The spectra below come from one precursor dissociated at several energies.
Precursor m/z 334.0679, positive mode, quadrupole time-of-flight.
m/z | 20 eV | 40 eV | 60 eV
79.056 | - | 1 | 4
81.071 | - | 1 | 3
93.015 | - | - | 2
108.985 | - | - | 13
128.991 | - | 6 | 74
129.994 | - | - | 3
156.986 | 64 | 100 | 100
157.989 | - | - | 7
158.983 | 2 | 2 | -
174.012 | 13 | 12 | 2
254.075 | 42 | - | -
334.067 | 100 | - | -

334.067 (C14H18ClFNO3S+) dominates at low energy and 156.986 (C7H3ClFO+) at high energy.
{"adduct": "[M+H]+", "fragments": "254.075 C13H14ClFNO+; 174.012 C7H6ClFNO+; 156.986 C7H3ClFO+; 128.991 C6H3ClF+; 108.985 C6H2Cl+", "formula": "C14H17ClFNO3S", "smiles": "CS(=O)(=O)C1CCCC(NC(=O)c2ccc(F)cc2Cl)C1"}
